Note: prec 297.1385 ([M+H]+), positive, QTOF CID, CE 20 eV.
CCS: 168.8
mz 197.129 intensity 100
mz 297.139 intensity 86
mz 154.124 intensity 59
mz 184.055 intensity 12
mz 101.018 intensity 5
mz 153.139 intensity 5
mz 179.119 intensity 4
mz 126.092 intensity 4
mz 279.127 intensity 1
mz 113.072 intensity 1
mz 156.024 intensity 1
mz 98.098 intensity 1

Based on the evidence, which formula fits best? C13H20N4O2S
What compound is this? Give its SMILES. n1nc(C(=O)NCCCN2CCCCCC2=O)sc1C
